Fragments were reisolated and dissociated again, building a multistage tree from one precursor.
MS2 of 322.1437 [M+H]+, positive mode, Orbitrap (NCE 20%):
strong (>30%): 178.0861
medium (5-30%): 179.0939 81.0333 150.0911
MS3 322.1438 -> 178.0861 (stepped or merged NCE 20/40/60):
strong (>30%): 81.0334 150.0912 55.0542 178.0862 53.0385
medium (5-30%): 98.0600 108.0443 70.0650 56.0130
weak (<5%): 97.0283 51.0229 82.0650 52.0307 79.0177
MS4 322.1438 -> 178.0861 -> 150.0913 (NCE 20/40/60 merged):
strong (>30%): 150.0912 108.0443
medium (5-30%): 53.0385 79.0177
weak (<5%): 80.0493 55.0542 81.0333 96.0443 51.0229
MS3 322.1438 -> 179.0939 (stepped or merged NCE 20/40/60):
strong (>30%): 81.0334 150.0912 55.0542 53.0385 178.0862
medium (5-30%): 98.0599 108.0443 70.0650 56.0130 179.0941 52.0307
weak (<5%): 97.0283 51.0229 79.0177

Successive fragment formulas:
C20H20NO3+ -(C10H8O)-> C10H12NO2+ -(CO)-> C9H12NO+
C20H20NO3+ -(C10H7O)-> C10H13NO2+
1. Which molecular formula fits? C20H19NO3
2. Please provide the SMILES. O=C(c1ccc(COc2cccc3ccccc23)o1)N1CCCC1
